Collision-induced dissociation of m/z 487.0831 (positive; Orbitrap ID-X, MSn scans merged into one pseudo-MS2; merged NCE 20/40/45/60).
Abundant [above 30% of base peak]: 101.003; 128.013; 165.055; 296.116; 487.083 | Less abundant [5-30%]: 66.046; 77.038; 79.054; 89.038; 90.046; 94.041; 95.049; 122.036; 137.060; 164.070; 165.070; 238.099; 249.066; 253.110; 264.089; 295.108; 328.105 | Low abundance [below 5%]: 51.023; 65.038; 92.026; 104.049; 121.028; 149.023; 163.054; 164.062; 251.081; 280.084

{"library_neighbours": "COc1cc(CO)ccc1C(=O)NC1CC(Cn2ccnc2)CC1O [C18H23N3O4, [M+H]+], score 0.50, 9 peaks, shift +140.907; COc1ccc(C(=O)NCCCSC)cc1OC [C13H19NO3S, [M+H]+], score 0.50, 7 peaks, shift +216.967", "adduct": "[M+H]+", "candidate_formulas": "C14H23ClN6O7S2 (0.0 ppm), C22H19ClN4O5S (-1.3 ppm), C23H11F5N4O3 (+1.4 ppm), C19H22N2O9S2 (-1.7 ppm); 255 CHNOPSFCl formulas within 5 ppm", "formula": "C22H19ClN4O5S", "precursor_ion": "C22H20ClN4O5S+", "fragments": "295.108 C17H15N2O3+, 249.066 C15H9N2O2+, 137.060 C8H9O2+, 101.003 C7HO+, 90.046 C7H6+, 89.038 C7H5+, 79.054 C6H7+, 77.038 C6H5+", "diagnostic_ions": "77.038 = phenyl", "name": "N-(5-CHLOROPYRIDIN-2-YL)-5-[5-(3,4-DIMETHOXYPHENYL)-1,3,4-OXADIAZOL-2-YL]-2-METHYLBENZENE-1-SULFONAMIDE", "smiles": "c1(-c2nnc(-c3ccc(OC)c(OC)c3)o2)ccc(C)c(S(=O)(=O)Nc2ccc(Cl)cn2)c1"}
